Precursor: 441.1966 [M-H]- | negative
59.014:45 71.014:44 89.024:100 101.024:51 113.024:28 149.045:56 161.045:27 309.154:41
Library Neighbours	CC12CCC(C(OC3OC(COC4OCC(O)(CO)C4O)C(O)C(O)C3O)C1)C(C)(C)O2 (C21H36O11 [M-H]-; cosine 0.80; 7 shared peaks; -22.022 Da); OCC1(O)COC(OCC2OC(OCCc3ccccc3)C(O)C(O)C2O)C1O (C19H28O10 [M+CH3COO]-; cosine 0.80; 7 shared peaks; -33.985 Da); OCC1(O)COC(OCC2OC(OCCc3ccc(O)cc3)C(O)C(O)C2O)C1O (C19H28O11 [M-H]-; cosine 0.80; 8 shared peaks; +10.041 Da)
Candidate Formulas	C13H28F2N10O3S (+0.9 ppm), C20H34ClF3N2OS (+1.4 ppm), C18H34O12 (-2.6 ppm), C19H38O7S2 (-4.6 ppm), C14H29F2N8O4P (+4.8 ppm); 74 CHNOPSFCl formulas within 5 ppm
Formula	C18H34O12
Fragments	309.154 C13H25O8-, 161.045 C6H9O5-, 149.045 C5H9O5-, 113.024 C5H5O3-, 101.024 C4H5O3-, 89.024 C3H5O3-, 71.014 C3H3O2-, 59.014 C2H3O2-
Diagnostic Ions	113.024 = hexuronic-acid or hexose ring fragment, 59.014 = acetate or sugar cross-ring ion
Rdbe	2
Class	Fatty acyl glycosides
Smiles	CC(C)C(O)(CO)CCOC1OC(COC2OCC(O)(CO)C2O)C(O)C(O)C1O
Instrument	Orbitrap ID-X
Collision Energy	30% (normalized)
